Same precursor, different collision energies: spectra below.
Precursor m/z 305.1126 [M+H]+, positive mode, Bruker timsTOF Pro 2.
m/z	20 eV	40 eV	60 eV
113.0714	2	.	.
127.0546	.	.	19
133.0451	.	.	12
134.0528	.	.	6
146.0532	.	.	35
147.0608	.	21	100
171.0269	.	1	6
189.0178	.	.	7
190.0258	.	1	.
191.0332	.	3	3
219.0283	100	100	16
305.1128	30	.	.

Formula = C16H17FN2OS
Smiles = Cc1sc(C(=O)N2CCC(N)C2)cc1-c1ccc(F)cc1
